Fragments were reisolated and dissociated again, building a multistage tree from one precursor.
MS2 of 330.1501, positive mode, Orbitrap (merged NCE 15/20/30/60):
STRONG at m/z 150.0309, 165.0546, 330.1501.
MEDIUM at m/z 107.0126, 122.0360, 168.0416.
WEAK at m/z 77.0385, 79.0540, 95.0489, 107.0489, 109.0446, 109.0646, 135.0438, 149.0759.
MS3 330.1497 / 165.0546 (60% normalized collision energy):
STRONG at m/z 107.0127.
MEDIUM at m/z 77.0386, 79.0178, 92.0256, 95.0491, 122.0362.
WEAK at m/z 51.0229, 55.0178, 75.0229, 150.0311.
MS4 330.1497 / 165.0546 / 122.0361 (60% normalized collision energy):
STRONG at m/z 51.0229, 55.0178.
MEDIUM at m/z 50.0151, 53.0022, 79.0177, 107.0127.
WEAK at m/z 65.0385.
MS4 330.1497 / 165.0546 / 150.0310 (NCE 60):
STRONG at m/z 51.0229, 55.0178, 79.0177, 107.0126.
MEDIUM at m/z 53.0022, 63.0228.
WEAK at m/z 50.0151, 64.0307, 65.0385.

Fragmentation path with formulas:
C19H21FNO3+, minus C10H12FN gives C9H9O3+, minus C2H3O gives C7H6O2+
C19H21FNO3+, minus C10H12FN gives C9H9O3+, minus CH3 gives C8H6O3+
{"adduct": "[M+H]+", "formula": "C19H20FNO3", "smiles": "COc1cccc(OC)c1C(=O)N1CCC(c2cccc(F)c2)C1"}
